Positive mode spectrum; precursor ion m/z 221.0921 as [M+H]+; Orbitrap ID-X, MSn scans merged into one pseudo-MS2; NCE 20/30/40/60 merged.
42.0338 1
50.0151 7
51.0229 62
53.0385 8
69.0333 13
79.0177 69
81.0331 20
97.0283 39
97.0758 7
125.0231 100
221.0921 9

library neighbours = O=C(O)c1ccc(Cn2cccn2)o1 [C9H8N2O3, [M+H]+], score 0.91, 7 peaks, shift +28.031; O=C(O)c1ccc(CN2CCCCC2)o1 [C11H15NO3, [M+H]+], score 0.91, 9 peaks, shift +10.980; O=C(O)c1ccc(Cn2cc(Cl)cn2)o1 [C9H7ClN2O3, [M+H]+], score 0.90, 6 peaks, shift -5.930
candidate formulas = C11H12N2O3 (+0.1 ppm), C9H14F2N2S (+1.1 ppm), C6H13ClN6O (+4.0 ppm)
formula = C11H12N2O3
smiles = Cc1cc(C)n(Cc2ccc(C(=O)O)o2)n1
